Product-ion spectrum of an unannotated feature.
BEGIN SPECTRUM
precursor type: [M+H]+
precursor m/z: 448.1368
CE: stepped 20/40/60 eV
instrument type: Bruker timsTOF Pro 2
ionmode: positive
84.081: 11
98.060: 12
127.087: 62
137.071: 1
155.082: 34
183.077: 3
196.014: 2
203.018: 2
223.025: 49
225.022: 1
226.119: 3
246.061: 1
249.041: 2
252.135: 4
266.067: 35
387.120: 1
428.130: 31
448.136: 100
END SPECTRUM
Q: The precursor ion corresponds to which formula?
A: C18H22ClF3N5O3+
Q: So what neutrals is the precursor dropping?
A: FH (hydrogen fluoride) to 428.130
Q: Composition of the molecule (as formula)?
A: C18H21ClF3N5O3
Q: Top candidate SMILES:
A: CCC1(C)NC(=O)N(CC(=O)N2CCN(c3ncc(C(F)(F)F)cc3Cl)CC2)C1=O
